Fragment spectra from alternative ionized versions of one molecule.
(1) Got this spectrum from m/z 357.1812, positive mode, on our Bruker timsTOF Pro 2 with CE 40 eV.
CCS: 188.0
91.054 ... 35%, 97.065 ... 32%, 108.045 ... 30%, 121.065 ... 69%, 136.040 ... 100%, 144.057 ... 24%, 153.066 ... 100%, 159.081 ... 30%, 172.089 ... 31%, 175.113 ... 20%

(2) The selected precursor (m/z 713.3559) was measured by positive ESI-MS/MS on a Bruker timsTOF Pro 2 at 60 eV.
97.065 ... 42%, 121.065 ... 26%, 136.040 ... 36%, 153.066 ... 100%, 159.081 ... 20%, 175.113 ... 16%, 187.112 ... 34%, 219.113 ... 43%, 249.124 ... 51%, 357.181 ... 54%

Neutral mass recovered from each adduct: 356.1739 from 357.1812 as [M+H]+, 356.1743 from 713.3559 as [2M+H]+.
{"formula": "C20H24N2O4", "fragments": "from the [M+H]+ precursor, 153.066 C7H9N2O2+, 136.040 C7H6NO2+, 121.065 C8H9O+, 97.065 C6H9O+, 91.054 C7H7+", "smiles": "c1cccc(OC)c1C1(CNC(=O)c2ccn(C)c(=O)c2)CCOCC1", "name": "N-{[4-(2-methoxyphenyl)oxan-4-yl]methyl}-1-methyl-2-oxo-1,2-dihydropyridine-4-carboxamide"}
